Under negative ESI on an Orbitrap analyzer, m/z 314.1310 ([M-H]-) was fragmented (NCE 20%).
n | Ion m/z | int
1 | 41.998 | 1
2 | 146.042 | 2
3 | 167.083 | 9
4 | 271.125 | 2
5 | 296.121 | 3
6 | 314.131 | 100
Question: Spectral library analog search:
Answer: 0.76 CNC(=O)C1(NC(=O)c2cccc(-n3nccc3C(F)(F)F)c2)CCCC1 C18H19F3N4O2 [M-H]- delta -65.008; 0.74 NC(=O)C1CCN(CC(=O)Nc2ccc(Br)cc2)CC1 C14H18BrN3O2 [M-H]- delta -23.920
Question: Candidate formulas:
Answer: C17H18FN3O2 (-0.1 ppm), C9H20ClF2N7O (-1.0 ppm), C10H18FN9S (-2.3 ppm), C12H19ClFN7 (+2.6 ppm), C20H17N3O (+3.5 ppm); 18 CHNOPSFCl formulas within 5 ppm
Question: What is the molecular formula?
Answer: C17H18FN3O2
Question: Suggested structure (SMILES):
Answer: NC(=O)C1(NC(=O)c2cnc3ccc(F)cc3c2)CCCCC1
